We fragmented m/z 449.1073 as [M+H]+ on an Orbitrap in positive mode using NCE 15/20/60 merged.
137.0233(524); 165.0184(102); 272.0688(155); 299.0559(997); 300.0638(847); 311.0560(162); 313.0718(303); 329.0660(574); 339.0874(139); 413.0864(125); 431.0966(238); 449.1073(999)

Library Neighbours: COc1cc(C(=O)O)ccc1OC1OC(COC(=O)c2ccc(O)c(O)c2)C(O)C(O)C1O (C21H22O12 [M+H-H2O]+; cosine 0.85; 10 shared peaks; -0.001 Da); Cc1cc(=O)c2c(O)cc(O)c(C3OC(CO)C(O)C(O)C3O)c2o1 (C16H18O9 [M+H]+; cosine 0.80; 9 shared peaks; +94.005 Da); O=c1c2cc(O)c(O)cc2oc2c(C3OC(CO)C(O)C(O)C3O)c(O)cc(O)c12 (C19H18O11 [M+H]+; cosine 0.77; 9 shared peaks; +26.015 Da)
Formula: C21H20O11
Fragments: 329.0660 C17H13O7+, 300.0638 C16H12O6+, 299.0559 C16H11O6+
Class: Flavonoid glycosides
Np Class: Shikimates and Phenylpropanoids; Flavonoids; Flavones
Smiles: C1(O)C(c2c(O)cc(O)c3c(=O)cc(-c4ccc(O)c(O)c4)oc23)OC(CO)C(O)C1O
Name: Orientin
